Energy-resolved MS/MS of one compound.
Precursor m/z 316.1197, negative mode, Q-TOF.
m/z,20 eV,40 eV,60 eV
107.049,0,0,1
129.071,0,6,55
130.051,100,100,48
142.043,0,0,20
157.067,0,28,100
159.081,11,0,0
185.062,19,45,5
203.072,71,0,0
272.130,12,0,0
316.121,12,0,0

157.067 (C11H9O-) becomes the base peak at high energy, while 130.051 (C5H8NO3-) holds that role at low energy.
1. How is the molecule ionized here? [M-H]-
2. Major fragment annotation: 272.130 C16H18NO3-; 185.062 C12H9O2-; 159.081 C11H11O-; 157.067 C11H9O-; 142.043 C10H6O-; 130.051 C5H8NO3-; 129.071 C10H9-
3. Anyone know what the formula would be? C17H19NO5
4. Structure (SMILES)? Cc1cc2occ(CC(=O)N3CCOCC3C(=O)O)c2cc1C
5. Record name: 4-[2-(5,6-dimethyl-1-benzofuran-3-yl)acetyl]morpholine-3-carboxylic acid
